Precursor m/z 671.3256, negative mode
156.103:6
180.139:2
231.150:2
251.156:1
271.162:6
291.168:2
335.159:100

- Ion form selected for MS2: [2M-H]-
- Formula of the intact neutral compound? C15H23F3N2O3
- Label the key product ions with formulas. 335.159 C15H22F3N2O3-; 156.103 C8H14NO2-
- What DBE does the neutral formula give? 4
- Substructure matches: carboxylic acid; amide; tertiary amine; pyrrolidine; trifluoromethyl
- Which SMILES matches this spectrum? C1CCCC(N(CC(=O)O)C(=O)C2CCN(CC(F)(F)F)C2)C1
- Instrument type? Bruker timsTOF Pro 2
- Which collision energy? 40 eV
- Collision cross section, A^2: 259.6
